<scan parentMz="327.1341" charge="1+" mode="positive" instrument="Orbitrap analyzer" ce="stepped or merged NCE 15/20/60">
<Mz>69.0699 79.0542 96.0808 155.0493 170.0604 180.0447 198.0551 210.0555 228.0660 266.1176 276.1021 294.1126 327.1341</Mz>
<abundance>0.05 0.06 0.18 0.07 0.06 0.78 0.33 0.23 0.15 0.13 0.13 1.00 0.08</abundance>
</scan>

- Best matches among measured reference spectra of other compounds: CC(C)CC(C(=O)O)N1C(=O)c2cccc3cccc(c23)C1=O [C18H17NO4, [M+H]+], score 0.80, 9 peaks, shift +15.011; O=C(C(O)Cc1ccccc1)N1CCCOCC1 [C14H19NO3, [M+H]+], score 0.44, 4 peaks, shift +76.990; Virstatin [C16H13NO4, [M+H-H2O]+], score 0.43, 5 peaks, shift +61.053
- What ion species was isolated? [M+H]+
- Formula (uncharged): C18H18N2O4
- Ion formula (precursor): C18H19N2O4+
- Assign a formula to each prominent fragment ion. 294.1126 C18H16NO3+, 198.0551 C12H8NO2+, 180.0447 C12H6NO+
- If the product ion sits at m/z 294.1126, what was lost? H3NO
- Classification: Organoheterocyclic compounds > Isoquinolines and derivatives > Isoquinolones and derivatives
- Name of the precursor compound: scriptaid
- Assigned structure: O=C(CCCCCN1C(=O)c2cccc3cccc(c23)C1=O)NO
